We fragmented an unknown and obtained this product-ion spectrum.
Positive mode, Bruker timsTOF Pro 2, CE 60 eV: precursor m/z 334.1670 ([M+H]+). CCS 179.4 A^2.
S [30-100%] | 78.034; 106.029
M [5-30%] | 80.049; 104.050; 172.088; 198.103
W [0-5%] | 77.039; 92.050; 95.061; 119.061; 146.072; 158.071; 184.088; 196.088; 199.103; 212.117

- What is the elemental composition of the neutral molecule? C19H19N5O
- Proposed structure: C1C(c2nc(-c3ccccc3)n[nH]2)CCCN1C(=O)c1ccncc1
